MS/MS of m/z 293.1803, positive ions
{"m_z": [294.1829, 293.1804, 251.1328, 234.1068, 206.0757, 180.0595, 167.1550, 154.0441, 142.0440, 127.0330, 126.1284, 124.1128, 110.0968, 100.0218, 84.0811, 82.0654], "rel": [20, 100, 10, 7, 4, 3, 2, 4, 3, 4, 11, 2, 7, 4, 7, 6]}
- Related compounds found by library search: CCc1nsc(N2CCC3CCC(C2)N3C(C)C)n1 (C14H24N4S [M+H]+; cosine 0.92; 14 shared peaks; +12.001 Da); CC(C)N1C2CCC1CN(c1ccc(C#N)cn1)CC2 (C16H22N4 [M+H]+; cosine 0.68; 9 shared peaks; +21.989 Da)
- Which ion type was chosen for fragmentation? [M+H]+
- Formula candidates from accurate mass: C16H30Cl2 (+1.9 ppm), C15H24N4S (+2.9 ppm), C13H26FN2O2P (+4.9 ppm); 13 CHNOPSFCl formulas within 10 ppm
- What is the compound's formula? C15H24N4S
- Structural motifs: tertiary amine, pyrrolidine
- Structure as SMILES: CC(C)N1C2CCC1CN(c1nc(C3CC3)ns1)CC2
- Instrument: Bruker timsTOF Pro 2
- Energy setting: 20/40/60 eV combined
- CCS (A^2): 165.1
